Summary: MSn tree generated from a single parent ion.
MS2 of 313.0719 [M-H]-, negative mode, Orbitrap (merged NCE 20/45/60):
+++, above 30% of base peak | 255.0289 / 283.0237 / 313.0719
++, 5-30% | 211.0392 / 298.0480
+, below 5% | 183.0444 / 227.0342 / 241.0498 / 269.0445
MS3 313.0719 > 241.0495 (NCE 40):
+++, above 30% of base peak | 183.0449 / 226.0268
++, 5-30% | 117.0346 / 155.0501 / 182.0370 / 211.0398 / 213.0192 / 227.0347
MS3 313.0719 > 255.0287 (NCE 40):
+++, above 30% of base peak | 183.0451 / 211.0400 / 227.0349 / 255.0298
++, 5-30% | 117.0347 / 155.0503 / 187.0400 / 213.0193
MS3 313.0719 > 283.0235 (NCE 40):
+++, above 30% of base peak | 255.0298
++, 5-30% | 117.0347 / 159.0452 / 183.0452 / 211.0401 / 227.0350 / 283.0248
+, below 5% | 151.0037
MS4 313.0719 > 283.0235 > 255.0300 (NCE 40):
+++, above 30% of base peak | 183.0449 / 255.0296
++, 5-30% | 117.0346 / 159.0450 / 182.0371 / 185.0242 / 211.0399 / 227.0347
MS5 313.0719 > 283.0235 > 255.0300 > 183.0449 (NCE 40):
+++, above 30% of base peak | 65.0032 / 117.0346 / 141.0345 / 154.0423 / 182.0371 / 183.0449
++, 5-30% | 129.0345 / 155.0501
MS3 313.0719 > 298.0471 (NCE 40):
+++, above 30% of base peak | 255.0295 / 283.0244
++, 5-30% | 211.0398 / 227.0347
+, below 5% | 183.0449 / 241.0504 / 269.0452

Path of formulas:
C17H13O6- -(C3H4O2)-> C14H9O4-
C17H13O6- -(C3H6O)-> C14H7O5-
C17H13O6- -(C2H6)-> C15H7O6- -(CO)-> C14H7O5-
C17H13O6- -(CH3)-> C16H10O6-
formula	C17H14O6
class	Flavonoids
smiles	COc1ccc(-c2oc3cc(O)cc(O)c3c(=O)c2OC)cc1
name	Ermanin
